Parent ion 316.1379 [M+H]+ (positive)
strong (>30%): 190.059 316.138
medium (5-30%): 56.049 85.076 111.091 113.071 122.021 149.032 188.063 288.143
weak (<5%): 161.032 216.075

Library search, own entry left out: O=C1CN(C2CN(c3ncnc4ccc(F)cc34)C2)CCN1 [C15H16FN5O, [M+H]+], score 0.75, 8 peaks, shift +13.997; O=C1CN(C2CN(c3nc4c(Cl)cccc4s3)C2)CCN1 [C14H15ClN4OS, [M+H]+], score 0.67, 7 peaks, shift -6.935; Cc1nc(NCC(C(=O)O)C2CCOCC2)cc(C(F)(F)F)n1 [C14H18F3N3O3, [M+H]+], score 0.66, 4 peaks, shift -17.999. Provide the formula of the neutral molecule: C13H16F3N5O. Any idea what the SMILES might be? Cc1nc(N2CC(N3CCNC(=O)C3)C2)cc(C(F)(F)F)n1. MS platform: Orbitrap ID-X. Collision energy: merged NCE 20/45/60.
